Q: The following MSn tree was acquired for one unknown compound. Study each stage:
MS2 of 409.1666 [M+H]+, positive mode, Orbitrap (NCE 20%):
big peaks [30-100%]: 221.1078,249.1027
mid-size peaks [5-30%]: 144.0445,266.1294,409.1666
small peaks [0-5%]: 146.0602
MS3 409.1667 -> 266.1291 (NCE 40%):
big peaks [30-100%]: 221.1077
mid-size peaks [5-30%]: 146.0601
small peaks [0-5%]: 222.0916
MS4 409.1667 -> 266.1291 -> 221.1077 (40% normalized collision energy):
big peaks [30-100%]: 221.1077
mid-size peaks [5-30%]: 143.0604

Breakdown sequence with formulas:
C25H21N4O2+ -(C9H5NO)-> C16H16N3O+ -(CH3NO)-> C15H13N2+
{"formula": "C25H20N4O2", "class": "Carboxylic acids and derivatives / Amino acids, peptides, and analogues", "name": "Devazepide", "smiles": "CN1C(=O)C(NC(=O)c2cc3ccccc3[nH]2)N=C(c2ccccc2)c2ccccc21"}
